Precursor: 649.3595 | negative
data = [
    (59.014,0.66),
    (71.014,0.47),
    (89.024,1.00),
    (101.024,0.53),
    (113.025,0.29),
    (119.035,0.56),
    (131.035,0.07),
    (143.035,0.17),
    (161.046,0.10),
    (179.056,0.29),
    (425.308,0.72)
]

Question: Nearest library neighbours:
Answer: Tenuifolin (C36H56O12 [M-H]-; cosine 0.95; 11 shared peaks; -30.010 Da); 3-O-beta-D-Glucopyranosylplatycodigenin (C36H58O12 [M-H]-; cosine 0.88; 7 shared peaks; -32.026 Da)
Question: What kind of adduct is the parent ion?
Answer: [M-H]-
Question: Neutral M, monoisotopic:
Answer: 650.3666
Question: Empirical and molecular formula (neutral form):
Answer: C35H54O11
Question: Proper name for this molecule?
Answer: Fallaxsaponin A
Question: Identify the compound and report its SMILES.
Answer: CC1(C)CCC2(C(=O)O)CCC3=C(CCC4C3(C)CCC3C4(C)CC(O)C(OC4OC(CO)C(O)C(O)C4O)C3(C)C(=O)O)C2C1
Question: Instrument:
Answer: Orbitrap ID-X
Question: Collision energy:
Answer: NCE 30
